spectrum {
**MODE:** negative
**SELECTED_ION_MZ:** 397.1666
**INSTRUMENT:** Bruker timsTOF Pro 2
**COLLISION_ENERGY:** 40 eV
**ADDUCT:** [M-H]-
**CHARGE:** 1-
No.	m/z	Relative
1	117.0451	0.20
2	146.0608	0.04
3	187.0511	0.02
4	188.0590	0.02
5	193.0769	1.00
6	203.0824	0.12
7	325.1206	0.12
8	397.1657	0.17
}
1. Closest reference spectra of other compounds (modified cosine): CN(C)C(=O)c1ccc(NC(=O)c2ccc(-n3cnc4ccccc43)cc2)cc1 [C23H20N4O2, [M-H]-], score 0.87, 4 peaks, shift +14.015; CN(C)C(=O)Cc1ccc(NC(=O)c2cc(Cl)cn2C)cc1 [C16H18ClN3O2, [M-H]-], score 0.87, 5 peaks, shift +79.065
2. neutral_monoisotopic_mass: 398.1743
3. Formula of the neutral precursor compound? C24H22N4O2
4. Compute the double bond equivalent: 16
5. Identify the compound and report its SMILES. CN(C)C(=O)Cc1ccc(NC(=O)c2ccc(-n3cnc4ccccc43)cc2)cc1
